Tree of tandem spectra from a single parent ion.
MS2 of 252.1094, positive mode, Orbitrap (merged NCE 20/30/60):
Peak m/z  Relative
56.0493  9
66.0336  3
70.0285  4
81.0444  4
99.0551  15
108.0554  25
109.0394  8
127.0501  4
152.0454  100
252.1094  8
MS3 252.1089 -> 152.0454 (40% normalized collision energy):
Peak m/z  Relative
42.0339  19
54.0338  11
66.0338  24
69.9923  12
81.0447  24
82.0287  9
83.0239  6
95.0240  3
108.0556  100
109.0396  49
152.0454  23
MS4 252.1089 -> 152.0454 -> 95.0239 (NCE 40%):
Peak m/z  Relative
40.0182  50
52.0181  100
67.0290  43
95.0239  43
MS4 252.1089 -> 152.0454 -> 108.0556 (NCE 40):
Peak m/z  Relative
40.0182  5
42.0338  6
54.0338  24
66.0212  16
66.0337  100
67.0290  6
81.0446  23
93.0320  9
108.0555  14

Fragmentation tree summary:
C10H14N5O3+ -(C4H8N2O)-> C6H6N3O2+ -(C2H3NO)-> C4H3N2O+
C10H14N5O3+ -(C4H8N2O)-> C6H6N3O2+ -(CO2)-> C5H6N3+
Question: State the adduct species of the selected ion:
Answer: [M+H]+
Question: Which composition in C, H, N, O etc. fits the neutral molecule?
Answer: C10H13N5O3
Question: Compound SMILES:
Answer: c1(OC)nccc(NC(=O)N2CCNC(=O)C2)n1
